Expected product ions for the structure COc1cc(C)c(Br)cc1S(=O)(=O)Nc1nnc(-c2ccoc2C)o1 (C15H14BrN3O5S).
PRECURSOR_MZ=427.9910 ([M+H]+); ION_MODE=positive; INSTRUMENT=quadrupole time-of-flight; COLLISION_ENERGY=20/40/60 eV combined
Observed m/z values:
30-100% | 168.965 [C7H6Br+],262.938 [C8H8BrO3S+],427.992 [C15H15BrN3O5S+]
5-30% | 89.039 [C7H5+],90.047 [C7H6+],91.055 [C7H7+],92.063 [C7H8+],108.058,120.058,165.054,170.981 [C7H8Br+],183.953,196.972,198.976 [C8H8BrO+],214.971
